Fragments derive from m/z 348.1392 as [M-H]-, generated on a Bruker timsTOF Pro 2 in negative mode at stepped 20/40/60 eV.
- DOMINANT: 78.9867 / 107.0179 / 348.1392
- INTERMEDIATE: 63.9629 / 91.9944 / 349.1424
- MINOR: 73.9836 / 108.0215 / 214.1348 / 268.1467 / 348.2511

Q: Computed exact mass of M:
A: 349.1460
Q: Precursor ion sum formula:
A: C17H22N3O3S-
Q: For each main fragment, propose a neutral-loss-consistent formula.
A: 107.0179 C3H7O2S-, 78.9867 CH3O2S-, 63.9629 O2S-
Q: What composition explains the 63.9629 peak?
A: O2S-
Q: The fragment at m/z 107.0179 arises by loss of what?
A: C14H15N3O
Q: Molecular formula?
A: C17H23N3O3S
Q: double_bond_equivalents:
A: 8
Q: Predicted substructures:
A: amide, sulfone, benzene ring, pyrazole
Q: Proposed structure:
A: CC(C(=O)Nc1cc(C(C)(C)C)nn1-c1ccccc1)S(C)(=O)=O
